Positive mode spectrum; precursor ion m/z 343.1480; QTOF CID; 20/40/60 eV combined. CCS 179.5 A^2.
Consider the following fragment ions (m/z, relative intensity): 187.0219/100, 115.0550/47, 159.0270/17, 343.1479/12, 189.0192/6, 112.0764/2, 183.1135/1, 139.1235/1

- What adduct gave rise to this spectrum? [M+H]+
- Deduce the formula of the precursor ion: C19H23N2O2S+
- Fragment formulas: 187.0219 C11H7OS+, 159.0270 C10H7S+
- Peak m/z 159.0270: C10H7S+
- Formula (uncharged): C19H22N2O2S
- Candidate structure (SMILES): CCNC(=O)C1CCN(C(=O)c2sccc2-c2ccccc2)CC1
